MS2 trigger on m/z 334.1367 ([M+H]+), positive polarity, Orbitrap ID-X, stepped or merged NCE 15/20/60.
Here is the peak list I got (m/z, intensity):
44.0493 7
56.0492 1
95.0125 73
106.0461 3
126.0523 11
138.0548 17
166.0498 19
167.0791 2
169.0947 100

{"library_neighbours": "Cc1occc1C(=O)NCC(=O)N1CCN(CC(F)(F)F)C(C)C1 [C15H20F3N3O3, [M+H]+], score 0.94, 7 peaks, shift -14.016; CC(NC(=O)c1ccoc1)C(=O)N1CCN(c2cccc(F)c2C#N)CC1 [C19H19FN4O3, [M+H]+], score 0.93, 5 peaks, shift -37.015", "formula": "C14H18F3N3O3", "precursor_ion": "C14H19F3N3O3+", "rdbe": "6", "groups": "amide; tertiary amine; piperazine; furan; trifluoromethyl", "smiles": "C(F)(F)(F)CN1CCN(C(=O)C(C)NC(=O)c2ccoc2)CC1"}
